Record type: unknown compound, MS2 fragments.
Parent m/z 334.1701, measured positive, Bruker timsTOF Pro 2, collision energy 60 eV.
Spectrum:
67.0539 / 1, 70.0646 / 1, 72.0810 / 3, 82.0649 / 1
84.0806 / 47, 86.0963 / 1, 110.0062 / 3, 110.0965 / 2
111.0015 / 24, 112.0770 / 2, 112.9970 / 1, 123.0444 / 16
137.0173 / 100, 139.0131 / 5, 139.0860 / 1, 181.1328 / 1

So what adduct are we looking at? [M+H]+
Elemental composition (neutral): C16H23N5OS
SMILES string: O=C(NCc1cn2ccsc2n1)N1CCCC1CN1CCCC1
